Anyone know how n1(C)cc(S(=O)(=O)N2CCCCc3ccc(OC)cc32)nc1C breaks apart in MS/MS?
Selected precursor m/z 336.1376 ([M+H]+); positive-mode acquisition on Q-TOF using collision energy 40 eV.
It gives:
**abundant, over 30%** 135.081 [C9H11O+]
**less abundant, 5 to 30%** 159.023, 160.089 [C6H14N3S+], 161.096 [C11H13O+]
**low abundance, up to 5%** 91.054 [C7H7+], 105.070 [C8H9+], 147.081 [C10H11O+], 148.086, 176.108 [C11H14NO+]
CCS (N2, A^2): 169.5
